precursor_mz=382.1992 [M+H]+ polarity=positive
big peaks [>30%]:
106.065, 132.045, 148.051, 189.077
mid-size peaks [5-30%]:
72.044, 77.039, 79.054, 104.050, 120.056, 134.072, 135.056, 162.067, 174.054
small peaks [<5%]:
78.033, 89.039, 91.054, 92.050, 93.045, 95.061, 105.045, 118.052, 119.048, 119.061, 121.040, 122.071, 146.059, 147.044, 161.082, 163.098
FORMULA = C19H23N7O2
NAME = N-({3-[(dimethylcarbamoyl)amino]phenyl}methyl)-1,1'-dimethyl-1H,1'H-[3,4'-bipyrazole]-4-carboxamide
SMILES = CN(C)C(=O)Nc1cccc(CNC(=O)c2cn(C)nc2-c2cnn(C)c2)c1
INSTRUMENT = Bruker timsTOF Pro 2
COLLISION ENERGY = 60 eV
CCS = 188.2
